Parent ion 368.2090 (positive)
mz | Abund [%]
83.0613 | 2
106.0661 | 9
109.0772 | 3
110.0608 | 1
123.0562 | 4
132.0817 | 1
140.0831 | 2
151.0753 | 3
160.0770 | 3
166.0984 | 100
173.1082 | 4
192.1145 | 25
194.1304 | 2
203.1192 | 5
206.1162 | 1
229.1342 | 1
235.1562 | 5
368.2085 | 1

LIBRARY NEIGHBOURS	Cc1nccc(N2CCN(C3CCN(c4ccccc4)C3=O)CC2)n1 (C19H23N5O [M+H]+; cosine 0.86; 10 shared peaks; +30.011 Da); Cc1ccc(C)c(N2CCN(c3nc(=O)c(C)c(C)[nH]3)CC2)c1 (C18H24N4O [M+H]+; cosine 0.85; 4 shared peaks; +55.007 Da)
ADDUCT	[M+H]+
FORMULA	C20H25N5O2
RDBE	11
SMILES	COc1cc(C)nc(N2CCN(C3CCN(c4ccccc4)C3=O)CC2)n1
INSTRUMENT	Bruker timsTOF Pro 2
COLLISION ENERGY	40 eV
CCS	183.9
